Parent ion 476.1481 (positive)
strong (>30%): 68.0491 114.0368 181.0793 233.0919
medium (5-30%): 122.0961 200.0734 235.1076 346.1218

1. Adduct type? [M+H]+
2. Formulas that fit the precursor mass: C25H21F4NO4 (+0.3 ppm), C25H30ClNO2S2 (+0.4 ppm), C22H26Cl2F3N3O (+0.7 ppm), C22H25N3O7S (-1.0 ppm), C21H31FNO4PS2 (-1.7 ppm); 154 CHNOPSFCl formulas within 5 ppm
3. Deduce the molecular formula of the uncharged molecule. C22H25N3O7S
4. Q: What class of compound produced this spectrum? Organoheterocyclic compounds > Lactams > Beta lactams
5. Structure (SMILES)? CC(O)C1C(=O)N2C(C(=O)O)=C(SC3CNC(C(=O)Nc4cccc(C(=O)O)c4)C3)C(C)C12
6. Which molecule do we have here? Ertapenem
7. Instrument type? Orbitrap ID-X
8. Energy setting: NCE 20%
